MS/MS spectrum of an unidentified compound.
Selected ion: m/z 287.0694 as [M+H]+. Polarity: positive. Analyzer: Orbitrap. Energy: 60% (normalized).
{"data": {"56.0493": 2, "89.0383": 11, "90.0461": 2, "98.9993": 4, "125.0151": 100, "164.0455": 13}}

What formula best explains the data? C14H11ClN4O
2D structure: c1ccc(Cl)cc1CNC(=O)c1cc2ncccn2n1
